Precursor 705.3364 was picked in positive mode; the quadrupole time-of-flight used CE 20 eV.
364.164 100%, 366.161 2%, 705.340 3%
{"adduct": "[2M+Na]+", "formula": "C19H23N3O3"}
